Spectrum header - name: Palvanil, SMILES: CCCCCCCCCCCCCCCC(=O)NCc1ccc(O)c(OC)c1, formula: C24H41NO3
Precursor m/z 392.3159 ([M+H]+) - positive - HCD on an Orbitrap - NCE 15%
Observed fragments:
392.3182; 5 | 268.2650; 9 | 239.2383; 4 | 137.0601; 100
